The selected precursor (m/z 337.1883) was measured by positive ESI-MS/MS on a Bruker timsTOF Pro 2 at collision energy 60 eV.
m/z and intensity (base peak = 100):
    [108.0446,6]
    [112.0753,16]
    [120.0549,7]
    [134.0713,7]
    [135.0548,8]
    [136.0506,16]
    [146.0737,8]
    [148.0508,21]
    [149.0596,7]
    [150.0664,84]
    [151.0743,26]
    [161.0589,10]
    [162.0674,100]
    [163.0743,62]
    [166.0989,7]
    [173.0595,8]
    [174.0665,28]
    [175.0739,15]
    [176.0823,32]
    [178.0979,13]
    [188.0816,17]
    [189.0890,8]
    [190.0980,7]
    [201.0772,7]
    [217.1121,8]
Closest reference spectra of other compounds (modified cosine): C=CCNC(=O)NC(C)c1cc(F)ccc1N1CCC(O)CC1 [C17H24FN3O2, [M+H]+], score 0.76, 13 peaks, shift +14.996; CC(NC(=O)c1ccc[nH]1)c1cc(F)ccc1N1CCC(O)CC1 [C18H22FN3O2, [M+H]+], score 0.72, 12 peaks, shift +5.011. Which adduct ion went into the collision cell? [M+H]+. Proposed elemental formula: C16H24N4O4. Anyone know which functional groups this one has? amide; methoxy; pyridine; piperazine. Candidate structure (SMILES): CCOCC(=O)Nc1ccc(OC)nc1N1CCN(C(C)=O)CC1. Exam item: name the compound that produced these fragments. N-[2-(4-acetylpiperazin-1-yl)-6-methoxypyridin-3-yl]-2-ethoxyacetamide.
